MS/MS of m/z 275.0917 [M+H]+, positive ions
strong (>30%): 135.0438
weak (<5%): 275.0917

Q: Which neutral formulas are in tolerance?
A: C15H14O5 (+1.1 ppm), C12H15FO6 (-3.1 ppm), C16H10N4O (-3.8 ppm); 18 CHNOPSFCl formulas within 5 ppm
Q: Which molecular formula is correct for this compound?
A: C15H14O5
Q: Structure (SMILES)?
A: O1COc2cc(CCc3cc(OC)cc(=O)o3)ccc21
Q: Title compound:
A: 6-[2-(1,3-benzodioxol-5-yl)ethyl]-4-methoxypyran-2-one
Q: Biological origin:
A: Polygala sellowiana, Polygala sabulosa, Piper sanctum, Piper auritum
Q: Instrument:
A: Orbitrap ID-X
Q: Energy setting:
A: NCE 30%
